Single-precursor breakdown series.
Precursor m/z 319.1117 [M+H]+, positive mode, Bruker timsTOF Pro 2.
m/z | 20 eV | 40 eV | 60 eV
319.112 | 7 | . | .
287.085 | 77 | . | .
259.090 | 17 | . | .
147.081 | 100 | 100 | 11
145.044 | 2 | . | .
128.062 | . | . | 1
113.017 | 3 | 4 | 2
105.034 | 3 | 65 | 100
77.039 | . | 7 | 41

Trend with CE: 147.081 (C10H11O+) dominant early, 105.034 (C7H5O+) dominant late.
{"fragments": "287.085 C15H15N2O2S+, 259.090 C14H15N2OS+, 147.081 C10H11O+, 105.034 C7H5O+, 77.039 C6H5+", "formula": "C16H18N2O3S", "smiles": "COCc1csc(NC(=O)C2(c3ccccc3)CCCO2)n1"}
